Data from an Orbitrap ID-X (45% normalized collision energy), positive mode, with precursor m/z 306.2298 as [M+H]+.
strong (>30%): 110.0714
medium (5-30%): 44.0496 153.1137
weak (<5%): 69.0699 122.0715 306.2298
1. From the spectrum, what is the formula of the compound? C16H27N5O
2. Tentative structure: CN(Cc1nnc2n1CCC2)C(=O)NC1CCCCCCC1
